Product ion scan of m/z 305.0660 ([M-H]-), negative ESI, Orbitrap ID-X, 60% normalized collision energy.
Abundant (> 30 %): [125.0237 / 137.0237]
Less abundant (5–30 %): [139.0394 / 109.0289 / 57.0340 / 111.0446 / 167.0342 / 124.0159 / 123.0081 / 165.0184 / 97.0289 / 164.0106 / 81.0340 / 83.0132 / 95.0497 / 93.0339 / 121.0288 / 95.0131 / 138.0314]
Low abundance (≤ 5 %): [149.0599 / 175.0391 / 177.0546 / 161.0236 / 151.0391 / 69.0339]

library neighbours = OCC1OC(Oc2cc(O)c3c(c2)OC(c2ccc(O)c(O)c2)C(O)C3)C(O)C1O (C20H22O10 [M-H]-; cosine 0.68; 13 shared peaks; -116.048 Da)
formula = C15H14O7
np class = Shikimates and Phenylpropanoids > Flavonoids
name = (+)-Gallocatechin
smiles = Oc1cc(O)c2c(c1)OC(c1cc(O)c(O)c(O)c1)C(O)C2
reported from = Camellia sinensis, Vitis vinifera, Acacia mearnsii, Vicia faba, among others
